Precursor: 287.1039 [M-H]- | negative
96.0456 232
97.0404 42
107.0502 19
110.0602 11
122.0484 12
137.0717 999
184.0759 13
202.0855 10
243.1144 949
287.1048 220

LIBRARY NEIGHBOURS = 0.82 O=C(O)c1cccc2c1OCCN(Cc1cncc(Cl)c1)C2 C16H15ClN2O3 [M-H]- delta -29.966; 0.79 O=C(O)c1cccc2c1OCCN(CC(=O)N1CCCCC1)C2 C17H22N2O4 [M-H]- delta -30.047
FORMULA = C15H16N2O4
FRAGMENTS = 243.1144 C14H15N2O2-; 137.0717 C7H9N2O-; 97.0404 C4H5N2O-
NEUTRAL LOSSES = CO2 (carbon dioxide) to 243.1144
GROUPS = carboxylic acid; tertiary amine; benzene ring
SMILES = CC1CN(Cc2nc(C(=O)O)co2)Cc2ccccc2O1
NAME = 2-[(2-methyl-2,3,4,5-tetrahydro-1,4-benzoxazepin-4-yl)methyl]-1,3-oxazole-4-carboxylic acid
INSTRUMENT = Bruker timsTOF Pro 2
COLLISION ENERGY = 20 eV
CCS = 176.1
